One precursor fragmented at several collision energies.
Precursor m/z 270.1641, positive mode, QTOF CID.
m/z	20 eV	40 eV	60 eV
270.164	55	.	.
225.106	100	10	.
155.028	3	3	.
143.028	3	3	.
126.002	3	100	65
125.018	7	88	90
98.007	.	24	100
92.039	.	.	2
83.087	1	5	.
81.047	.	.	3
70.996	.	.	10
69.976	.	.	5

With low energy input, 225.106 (C11H17N2OS+) is the prominent product ion; with high energy input, 98.007 (C4H4NS+) is.
Question: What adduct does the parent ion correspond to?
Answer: [M+H]+
Question: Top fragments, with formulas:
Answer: 225.106 C11H17N2OS+, 126.002 C5H4NOS+, 125.018 C5H5N2S+, 98.007 C4H4NS+
Question: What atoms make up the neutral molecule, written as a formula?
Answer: C13H23N3OS
Question: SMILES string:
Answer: CCC(C)C(CN(C)C)NC(=O)c1cc(C)sn1
